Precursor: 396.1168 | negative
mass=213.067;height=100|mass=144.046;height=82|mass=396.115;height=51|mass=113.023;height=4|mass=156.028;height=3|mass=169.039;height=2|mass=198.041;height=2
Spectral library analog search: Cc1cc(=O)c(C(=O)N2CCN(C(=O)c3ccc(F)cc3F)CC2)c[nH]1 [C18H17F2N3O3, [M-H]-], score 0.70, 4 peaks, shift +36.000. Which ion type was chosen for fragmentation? [M-H]-. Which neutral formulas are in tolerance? C21H17F2N3O3 (+0.7 ppm), C16H23F4N3S2 (-7.2 ppm), C20H25Cl2NO3 (+7.4 ppm), C19H25FNO3PS (-9.1 ppm), C11H27ClF2N5O2PS (-9.8 ppm); 150 CHNOPSFCl formulas within 10 ppm. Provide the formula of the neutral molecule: C21H17F2N3O3. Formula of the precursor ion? C21H16F2N3O3-. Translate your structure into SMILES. c1c(C(=O)N2CCN(C(=O)c3cc4ccccc4c(=O)[nH]3)CC2)ccc(F)c1F. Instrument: Bruker timsTOF Pro 2. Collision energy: 20/40/60 eV combined. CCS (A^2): 200.3.
